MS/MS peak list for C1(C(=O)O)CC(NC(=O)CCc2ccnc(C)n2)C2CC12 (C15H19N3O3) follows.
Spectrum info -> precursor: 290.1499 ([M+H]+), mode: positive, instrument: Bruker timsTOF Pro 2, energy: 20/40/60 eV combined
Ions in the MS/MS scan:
strong (>30%): 149.072 [C8H9N2O+] 121.077 [C7H9N2+]
medium (5-30%): 290.151 [C15H20N3O3+] 93.048
weak (<5%): 79.056 [C6H7+] 77.040 [C6H5+]
